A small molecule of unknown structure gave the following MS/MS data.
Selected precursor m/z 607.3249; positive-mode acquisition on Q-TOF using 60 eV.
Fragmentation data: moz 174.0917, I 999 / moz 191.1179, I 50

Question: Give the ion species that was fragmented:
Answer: [2M+H]+
Question: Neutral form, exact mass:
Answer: 303.1583
Question: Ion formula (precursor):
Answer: C32H43N6O6+
Question: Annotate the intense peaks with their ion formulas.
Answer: 191.1179 C11H15N2O+, 174.0917 C11H12NO+
Question: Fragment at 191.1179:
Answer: C11H15N2O+
Question: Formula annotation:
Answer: C16H21N3O3
Question: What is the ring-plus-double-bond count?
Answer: 8
Question: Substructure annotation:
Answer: amide, lactam, alcohol, secondary amine, benzene ring, pyrrolidine
Question: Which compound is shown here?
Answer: 4-hydroxy-N-{[4-(2-oxopyrrolidin-1-yl)phenyl]methyl}pyrrolidine-2-carboxamide
Question: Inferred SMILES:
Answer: O=C(NCc1ccc(N2CCCC2=O)cc1)C1CC(O)CN1
